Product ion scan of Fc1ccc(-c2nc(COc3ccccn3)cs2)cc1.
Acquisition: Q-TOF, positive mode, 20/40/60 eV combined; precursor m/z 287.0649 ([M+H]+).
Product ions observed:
(192.0285,100) C10H7FNS+; (70.9953,19); (287.0653,18) C15H12FN2OS+; (122.0408,13); (194.0244,6); (165.0174,2)
